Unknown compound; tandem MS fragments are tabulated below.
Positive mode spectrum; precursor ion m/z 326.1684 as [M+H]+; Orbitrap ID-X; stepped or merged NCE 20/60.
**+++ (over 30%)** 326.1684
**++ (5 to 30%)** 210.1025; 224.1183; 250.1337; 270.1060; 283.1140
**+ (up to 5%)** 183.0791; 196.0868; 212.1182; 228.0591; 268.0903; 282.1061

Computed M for [M+H]+: 326.1684 - 1.0073 = 325.1611
The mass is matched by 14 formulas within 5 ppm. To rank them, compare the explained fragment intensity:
C19H23N3S -0.4 ppm, 100%
C9H21F2N9S +0.8 ppm, 97%
C11H19N9O3 +0.1 ppm, 58%
C13H22F3N3O3 -0.6 ppm, 58%
C18H25ClFNO +0.8 ppm, 58%
Formula C19H23N3S matches the most product ion signal (-0.4 ppm, 10 rings plus double bonds).
Annotated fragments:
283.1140 C16H17N3S+, loss of C3H7
270.1060 C15H16N3S+, loss of butene (C4H8)
268.0903 C15H14N3S+, loss of C4H10
Give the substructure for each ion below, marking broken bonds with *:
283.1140 *Cc1ccc(-c2c(C#N)c(N)nc3c2CCCCC3)s1
270.1060 *c1ccc(-c2c(C#N)c(N)nc3c2CCCCC3)s1
268.0903 *c1ccc(-c2c(C#N)c(N)nc3c2CCCCC3)s1
Confirmed: CCCCc1ccc(-c2c(C#N)c(N)nc3c2CCCCC3)s1 (C19H23N3S).
